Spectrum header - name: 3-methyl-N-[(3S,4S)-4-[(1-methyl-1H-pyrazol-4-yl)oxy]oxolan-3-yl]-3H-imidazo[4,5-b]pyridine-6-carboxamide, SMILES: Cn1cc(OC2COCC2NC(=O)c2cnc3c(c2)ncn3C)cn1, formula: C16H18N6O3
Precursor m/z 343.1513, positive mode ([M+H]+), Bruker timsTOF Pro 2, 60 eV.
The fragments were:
#m/z|Int.
78.034|5
91.030|11
105.046|14
117.033|3
132.056|100
158.072|2
160.052|32
160.087|6
172.087|2
CCS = 182.7
